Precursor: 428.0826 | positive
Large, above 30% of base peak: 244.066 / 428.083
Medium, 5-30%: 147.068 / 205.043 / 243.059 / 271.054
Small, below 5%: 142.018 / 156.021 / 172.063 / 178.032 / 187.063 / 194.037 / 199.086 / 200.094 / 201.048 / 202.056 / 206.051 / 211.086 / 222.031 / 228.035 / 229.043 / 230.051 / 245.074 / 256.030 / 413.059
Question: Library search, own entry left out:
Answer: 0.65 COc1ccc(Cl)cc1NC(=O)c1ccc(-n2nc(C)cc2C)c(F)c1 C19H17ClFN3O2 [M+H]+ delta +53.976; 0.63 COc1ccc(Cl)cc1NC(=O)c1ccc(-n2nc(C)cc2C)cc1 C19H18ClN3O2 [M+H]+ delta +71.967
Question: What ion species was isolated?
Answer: [M+H]+
Question: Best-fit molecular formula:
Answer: C21H18ClN3O3S
Question: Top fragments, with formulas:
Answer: 271.054 C14H11N2O2S+, 243.059 C13H11N2OS+, 229.043 C12H9N2OS+
Question: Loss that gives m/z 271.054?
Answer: C7H8ClNO
Question: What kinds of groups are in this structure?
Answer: amide; methoxy; benzene ring; imidazole; thiazole; aryl chloride
Question: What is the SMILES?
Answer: COc1ccc(-c2cn3c(CC(=O)Nc4ccc(OC)c(Cl)c4)csc3n2)cc1
Question: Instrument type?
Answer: Orbitrap ID-X
Question: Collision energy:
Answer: merged NCE 20/60
